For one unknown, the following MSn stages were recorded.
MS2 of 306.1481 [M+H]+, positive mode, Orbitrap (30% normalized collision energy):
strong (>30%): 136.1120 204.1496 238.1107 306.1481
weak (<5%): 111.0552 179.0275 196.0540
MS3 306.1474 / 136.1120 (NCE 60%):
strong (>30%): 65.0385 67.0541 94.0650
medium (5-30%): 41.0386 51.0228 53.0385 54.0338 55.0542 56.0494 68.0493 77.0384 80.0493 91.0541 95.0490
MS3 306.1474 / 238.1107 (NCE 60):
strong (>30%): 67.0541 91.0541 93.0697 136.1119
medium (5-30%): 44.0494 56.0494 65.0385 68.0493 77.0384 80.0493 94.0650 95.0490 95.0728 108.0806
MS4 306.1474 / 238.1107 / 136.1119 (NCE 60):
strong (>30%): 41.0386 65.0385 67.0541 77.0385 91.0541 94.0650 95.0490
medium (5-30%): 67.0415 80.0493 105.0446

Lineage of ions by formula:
C15H21ClN5+, minus C6H7ClN4 gives C9H14N+
C15H21ClN5+, minus C3H4N2 gives C12H17ClN3+, minus C3H3ClN2 gives C9H14N+
Elemental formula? C15H20ClN5
Annotated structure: Clc1cnn(C2CC3CCC(C2)N3CCn2cccn2)c1
